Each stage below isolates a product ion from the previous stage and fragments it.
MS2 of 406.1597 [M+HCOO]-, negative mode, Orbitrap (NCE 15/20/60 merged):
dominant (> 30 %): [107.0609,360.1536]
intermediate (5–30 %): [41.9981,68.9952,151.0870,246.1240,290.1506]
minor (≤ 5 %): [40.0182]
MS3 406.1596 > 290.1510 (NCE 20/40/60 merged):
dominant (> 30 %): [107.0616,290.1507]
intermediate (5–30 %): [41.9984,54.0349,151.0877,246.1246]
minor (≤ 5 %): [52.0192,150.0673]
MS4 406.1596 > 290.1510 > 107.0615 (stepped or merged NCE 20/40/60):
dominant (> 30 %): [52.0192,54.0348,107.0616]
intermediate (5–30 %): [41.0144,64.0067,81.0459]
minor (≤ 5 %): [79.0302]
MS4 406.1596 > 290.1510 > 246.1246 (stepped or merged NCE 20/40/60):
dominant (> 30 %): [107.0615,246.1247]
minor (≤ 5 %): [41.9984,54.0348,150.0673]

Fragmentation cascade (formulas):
C17H23F3N3O5- -(C2H3F3O2)-> C15H20N3O3- -(C9H13NO3)-> C6H7N2-
C17H23F3N3O5- -(C2H3F3O2)-> C15H20N3O3- -(C2H4O)-> C13H16N3O2-
Which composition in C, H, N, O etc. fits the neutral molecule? C16H22F3N3O3
Assigned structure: C1(C)Cc2c(C(=O)NC3CCC(O)(C(F)(F)F)CC3)n[nH]c2C(C)O1
